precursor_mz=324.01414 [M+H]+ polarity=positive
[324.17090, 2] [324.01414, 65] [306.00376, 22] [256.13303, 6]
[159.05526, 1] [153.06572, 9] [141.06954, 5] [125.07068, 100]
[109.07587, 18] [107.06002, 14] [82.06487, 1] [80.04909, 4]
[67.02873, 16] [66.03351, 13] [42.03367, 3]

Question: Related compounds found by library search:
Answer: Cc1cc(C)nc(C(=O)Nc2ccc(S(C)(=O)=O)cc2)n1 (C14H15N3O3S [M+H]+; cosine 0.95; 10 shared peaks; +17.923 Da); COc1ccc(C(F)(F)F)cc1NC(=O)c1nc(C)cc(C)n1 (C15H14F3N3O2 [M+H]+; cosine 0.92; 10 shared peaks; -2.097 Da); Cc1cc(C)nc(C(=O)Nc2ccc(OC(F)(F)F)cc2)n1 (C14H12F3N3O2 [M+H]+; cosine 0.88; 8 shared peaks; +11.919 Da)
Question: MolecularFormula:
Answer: C13H11BrFN3O
Question: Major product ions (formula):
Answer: 306.00376 C13H10BrFN3+; 109.07587 C6H9N2+; 107.06002 C6H7N2+
Question: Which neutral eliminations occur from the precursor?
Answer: H2O (water) to 306.00376
Question: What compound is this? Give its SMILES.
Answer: Cc1cc(C)nc(C(=O)Nc2ccc(Br)cc2F)n1
Question: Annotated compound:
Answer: N-(4-Bromo-2-fluorophenyl)-4,6-dimethylpyrimidine-2-carboxamide
Question: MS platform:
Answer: Orbitrap ID-X
Question: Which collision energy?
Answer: merged NCE 20/30/60
